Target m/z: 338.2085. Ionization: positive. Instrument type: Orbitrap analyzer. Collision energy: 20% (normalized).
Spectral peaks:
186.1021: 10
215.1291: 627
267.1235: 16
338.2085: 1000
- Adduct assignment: [M+H]+
- What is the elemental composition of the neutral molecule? C18H23N7
- Molecular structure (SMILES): Cc1cnc(N(C)C2CCCN(c3ncnc4c3ccn4C)C2)nc1
